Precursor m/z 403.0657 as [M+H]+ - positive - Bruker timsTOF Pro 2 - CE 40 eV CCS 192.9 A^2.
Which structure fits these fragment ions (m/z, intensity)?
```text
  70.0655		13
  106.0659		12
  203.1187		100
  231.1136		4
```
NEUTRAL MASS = 402.0579
PRECURSOR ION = C19H20BrN2O3+
FORMULA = C19H19BrN2O3
RDBE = 11
GROUPS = amide; lactam; benzene ring; aryl bromide
SMILES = O=C1NCCCC1NC(=O)C(Oc1ccc(Br)cc1)c1ccccc1
